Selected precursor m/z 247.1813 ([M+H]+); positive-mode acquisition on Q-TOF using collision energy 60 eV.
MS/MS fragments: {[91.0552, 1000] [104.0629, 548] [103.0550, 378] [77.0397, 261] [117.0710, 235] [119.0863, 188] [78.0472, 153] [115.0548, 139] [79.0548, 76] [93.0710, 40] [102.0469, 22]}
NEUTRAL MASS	246.1732
PRECURSOR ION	C15H23N2O+
FRAGMENTS	117.0710 C9H9+; 104.0629 C8H8+; 103.0550 C8H7+; 91.0552 C7H7+; 77.0397 C6H5+
DIAGNOSTIC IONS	91.0552 = benzyl/tropylium; 77.0397 = phenyl
FORMULA	C15H22N2O
RDBE	6
GROUPS	amide; tertiary amine; benzene ring; pyrrolidine
SMILES	CCc1ccc(CN2CC(C)C(C(N)=O)C2)cc1
